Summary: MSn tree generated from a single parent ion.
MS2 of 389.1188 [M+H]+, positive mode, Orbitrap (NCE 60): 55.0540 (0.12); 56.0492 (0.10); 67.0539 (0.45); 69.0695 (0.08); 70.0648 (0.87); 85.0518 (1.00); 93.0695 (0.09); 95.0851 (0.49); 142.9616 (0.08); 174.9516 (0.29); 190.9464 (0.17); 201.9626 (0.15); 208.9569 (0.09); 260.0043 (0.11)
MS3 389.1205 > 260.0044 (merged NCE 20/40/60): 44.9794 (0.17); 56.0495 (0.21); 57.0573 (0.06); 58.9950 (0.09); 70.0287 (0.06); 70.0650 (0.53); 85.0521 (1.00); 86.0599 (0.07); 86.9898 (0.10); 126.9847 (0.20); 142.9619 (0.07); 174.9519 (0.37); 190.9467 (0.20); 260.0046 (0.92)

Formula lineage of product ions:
C16H25N2O5S2+ -(C7H15NO)-> C9H10NO4S2+
Question: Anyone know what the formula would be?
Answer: C16H24N2O5S2
Question: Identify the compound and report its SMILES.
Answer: CC(O)CC1CCCN1C(=O)c1sccc1S(=O)(=O)N1CCOCC1
